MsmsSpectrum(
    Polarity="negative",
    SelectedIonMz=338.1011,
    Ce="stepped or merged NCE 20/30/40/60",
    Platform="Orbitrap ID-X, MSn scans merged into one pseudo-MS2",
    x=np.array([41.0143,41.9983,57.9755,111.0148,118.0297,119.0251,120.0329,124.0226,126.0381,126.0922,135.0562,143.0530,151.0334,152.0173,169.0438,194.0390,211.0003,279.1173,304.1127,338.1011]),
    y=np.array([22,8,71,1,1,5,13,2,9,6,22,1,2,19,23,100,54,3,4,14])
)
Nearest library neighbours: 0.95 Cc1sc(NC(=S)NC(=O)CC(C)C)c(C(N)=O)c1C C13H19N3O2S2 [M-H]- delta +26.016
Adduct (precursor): [M-H]-
Which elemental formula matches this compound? C15H21N3O2S2
Calculated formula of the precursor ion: C15H20N3O2S2-
Key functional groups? amide, thiophene
Structure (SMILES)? Cc1sc(NC(=S)NC(=O)C2CCCCC2)c(C(N)=O)c1C
